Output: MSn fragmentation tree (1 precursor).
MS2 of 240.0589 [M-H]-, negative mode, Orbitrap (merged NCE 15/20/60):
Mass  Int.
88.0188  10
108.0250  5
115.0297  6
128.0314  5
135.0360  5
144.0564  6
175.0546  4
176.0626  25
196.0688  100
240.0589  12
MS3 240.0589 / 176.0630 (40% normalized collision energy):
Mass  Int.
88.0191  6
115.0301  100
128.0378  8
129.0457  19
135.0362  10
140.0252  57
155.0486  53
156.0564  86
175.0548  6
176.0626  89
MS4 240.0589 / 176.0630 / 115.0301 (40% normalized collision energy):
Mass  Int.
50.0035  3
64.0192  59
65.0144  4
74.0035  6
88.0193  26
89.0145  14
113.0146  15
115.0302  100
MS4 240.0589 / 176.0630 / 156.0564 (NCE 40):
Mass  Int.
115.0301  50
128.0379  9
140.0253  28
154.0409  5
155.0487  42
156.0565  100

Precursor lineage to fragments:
C10H8F2N3O2-, minus CHFO2 gives C9H7FN3-, minus C2H4FN gives C7H3N2-
C10H8F2N3O2-, minus CHFO2 gives C9H7FN3-, minus FH gives C9H6N3-
formula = C10H9F2N3O2
smiles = Cc1nn(CC(=O)O)c2nc(C(F)F)ccc12
